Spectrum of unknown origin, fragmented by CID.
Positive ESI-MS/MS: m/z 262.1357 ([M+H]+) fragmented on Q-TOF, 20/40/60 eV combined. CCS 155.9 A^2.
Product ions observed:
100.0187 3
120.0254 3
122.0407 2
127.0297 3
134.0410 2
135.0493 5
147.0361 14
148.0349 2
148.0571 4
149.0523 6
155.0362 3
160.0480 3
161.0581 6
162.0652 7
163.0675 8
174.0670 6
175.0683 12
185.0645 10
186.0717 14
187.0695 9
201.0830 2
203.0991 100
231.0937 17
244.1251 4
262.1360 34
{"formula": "C14H16FN3O", "smiles": "CNC(=O)C1CCCN(c2cccc(F)c2C#N)C1"}
